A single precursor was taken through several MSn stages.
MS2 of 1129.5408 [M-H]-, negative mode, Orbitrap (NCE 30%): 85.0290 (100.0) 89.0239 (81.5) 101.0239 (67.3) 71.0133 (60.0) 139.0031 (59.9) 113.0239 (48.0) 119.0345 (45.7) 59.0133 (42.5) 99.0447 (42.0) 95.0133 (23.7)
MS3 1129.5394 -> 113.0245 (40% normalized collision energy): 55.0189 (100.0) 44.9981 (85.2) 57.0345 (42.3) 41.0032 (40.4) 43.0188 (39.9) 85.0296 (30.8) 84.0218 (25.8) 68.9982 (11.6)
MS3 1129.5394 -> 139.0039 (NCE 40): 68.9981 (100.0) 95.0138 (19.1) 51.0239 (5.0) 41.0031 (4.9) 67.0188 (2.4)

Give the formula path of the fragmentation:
C55H85O24- -(C50H80O21)-> C5H5O3-
Question: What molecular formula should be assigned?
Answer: C55H86O24
Question: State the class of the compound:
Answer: Lipids and lipid-like molecules > Prenol lipids > Terpene glycosides
Question: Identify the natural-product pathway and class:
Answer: Terpenoids > Triterpenoids > Oleanane triterpenoids
Question: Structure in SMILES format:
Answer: CC=C(C)C(=O)OC1C(O)C2(COC(C)=O)C(O)CC3(C)C(=CCC4C5(C)CCC(OC6OC(C(=O)O)C(OC7OC(CO)C(O)C(O)C7O)C(O)C6OC6OC(CO)C(O)C(O)C6O)C(C)(CO)C5CCC43C)C2CC1(C)C
Question: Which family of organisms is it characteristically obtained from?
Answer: Sapindaceae
